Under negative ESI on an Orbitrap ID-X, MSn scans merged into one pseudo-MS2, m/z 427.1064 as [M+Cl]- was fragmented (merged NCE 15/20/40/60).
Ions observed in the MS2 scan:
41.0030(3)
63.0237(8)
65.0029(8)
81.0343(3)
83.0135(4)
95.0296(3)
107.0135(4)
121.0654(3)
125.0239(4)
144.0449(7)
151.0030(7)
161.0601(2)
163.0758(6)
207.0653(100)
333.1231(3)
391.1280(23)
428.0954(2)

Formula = C22H20N2O5
Smiles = CC1(C)CC(=O)c2c(O)cc(OCC(=O)Nc3cccc4ncccc34)cc2O1
